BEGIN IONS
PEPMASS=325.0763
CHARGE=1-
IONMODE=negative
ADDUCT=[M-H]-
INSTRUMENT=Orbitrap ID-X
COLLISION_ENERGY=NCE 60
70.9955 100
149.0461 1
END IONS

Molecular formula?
C16H14N4O2S
Resolved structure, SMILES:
Cc1nnsc1C(=O)NCc1cccc(Oc2ccccn2)c1
